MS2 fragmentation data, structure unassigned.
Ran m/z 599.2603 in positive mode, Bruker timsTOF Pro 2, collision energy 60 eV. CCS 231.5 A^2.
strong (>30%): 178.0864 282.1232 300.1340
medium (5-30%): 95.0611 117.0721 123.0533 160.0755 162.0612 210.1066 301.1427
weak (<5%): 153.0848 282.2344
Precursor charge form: [2M+H]+
Formula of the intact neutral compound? C16H17N3O3
Enter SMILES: Cn1cc(CC(=O)N2CCc3c(cccc3C(=O)O)C2)cn1
